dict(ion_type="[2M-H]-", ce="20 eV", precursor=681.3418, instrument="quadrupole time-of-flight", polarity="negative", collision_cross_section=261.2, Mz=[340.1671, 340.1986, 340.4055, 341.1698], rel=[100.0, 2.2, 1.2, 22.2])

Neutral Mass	341.1739
Formula	C19H23N3O3
Rdbe	10
